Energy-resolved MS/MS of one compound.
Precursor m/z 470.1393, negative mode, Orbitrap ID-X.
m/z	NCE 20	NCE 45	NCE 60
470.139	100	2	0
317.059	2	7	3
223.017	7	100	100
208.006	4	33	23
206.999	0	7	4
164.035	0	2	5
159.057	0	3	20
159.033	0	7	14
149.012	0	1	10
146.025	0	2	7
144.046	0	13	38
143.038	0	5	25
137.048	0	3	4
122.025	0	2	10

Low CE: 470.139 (C23H24N3O6S-) most intense. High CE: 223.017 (C9H7N2O3S-) most intense.
Adduct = [M-H]-
Fragments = 223.017 C9H7N2O3S-; 208.006 C9H6NO3S-; 144.046 C9H6NO-
Formula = C23H25N3O6S
Smiles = COc1ccc(NC(=O)C2CCN(S(=O)(=O)c3ccc4[nH]c(=O)ccc4c3)CC2)c(OC)c1
Name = N-(2,4-dimethoxyphenyl)-1-[(2-oxo-1,2-dihydroquinolin-6-yl)sulfonyl]piperidine-4-carboxamide
